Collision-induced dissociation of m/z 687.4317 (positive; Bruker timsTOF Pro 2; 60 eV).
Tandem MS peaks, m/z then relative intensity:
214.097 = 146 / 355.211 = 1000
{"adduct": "[2M+Na]+", "neutral_mass": "332.2212", "precursor_ion": "C36H56N8NaO4+", "formula": "C18H28N4O2", "rdbe": "7", "groups": "urea, morpholine, imidazole", "smiles": "O=C(NCCc1cn2c(n1)CCCC2)N1CCOC2(CCCC2)C1"}
